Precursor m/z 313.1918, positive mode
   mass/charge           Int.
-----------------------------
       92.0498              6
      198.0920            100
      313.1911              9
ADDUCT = [M+H]+
FORMULA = C19H24N2O2
FRAGMENTS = 198.0920 C13H12NO+; 92.0498 C6H6N+
SMILES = c1(OCc2ccccn2)ccc(CN2CC(C)C(CO)C2)cc1
INSTRUMENT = Bruker timsTOF Pro 2
COLLISION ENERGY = 20 eV
CCS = 182.3
